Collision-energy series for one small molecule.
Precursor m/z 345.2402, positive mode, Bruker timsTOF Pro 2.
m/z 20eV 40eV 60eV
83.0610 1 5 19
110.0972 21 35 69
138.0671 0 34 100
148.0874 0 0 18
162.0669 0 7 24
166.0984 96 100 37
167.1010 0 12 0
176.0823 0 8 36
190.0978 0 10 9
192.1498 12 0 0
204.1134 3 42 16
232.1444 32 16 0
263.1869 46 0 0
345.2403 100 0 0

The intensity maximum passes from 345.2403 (C18H29N6O+) at low energy to 138.0671 (C6H8N3O+) at high energy.
adduct: [M+H]+
formula: C18H28N6O
smiles: CCOc1cncc(N(C)CC2CCCN(C)C2c2cncn2C)n1
